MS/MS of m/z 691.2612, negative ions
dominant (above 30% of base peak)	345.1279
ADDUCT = [2M-H]-
FORMULA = C18H22N2O3S
PRECURSOR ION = C36H43N4O6S2-
INSTRUMENT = Bruker timsTOF Pro 2
COLLISION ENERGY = 20 eV
CCS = 259.4
